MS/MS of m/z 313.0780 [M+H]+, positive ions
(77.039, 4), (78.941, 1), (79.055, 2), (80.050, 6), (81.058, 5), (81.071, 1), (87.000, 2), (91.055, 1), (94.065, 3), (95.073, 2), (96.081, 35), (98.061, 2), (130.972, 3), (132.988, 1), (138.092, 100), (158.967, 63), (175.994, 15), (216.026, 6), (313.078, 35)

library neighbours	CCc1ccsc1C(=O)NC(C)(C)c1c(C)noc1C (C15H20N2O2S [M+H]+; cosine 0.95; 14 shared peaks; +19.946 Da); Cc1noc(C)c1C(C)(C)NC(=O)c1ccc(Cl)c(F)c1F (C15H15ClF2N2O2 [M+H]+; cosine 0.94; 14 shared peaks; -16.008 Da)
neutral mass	312.0699
formula	C14H17ClN2O2S
fragments	216.026 C9H11ClNOS+, 175.994 C6H7ClNOS+, 158.967 C6H4ClOS+, 138.092 C8H12NO+, 96.081 C6H10N+
smiles	Cc1csc(C(=O)NC(C)(C)c2c(C)noc2C)c1Cl
instrument	Bruker timsTOF Pro 2
collision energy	20/40/60 eV combined
ccs	170.7
